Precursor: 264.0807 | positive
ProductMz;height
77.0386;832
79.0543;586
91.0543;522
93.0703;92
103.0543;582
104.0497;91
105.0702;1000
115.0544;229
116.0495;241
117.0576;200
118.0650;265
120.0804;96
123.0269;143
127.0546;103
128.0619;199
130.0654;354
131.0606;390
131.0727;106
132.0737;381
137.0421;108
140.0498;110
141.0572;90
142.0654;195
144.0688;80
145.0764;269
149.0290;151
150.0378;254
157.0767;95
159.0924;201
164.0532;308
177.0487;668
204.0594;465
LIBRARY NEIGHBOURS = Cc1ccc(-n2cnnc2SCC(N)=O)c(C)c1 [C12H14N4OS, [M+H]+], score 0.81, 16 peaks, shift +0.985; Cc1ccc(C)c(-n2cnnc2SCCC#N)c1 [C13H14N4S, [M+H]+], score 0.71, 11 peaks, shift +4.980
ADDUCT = [M+H]+
NEUTRAL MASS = 263.0728
FORMULA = C12H13N3O2S
FRAGMENTS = 204.0594 C10H10N3S+, 157.0767 C10H9N2+, 105.0702 C8H9+, 103.0543 C8H7+, 93.0703 C7H9+, 91.0543 C7H7+, 77.0386 C6H5+
NEUTRAL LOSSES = C2H4O2 (acetic acid) to 204.0594
DIAGNOSTIC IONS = 77.0386 = phenyl
SMILES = Cc1ccc(-n2cnnc2SCC(=O)O)cc1C
INSTRUMENT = Bruker timsTOF Pro 2
COLLISION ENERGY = 60 eV
CCS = 158.3
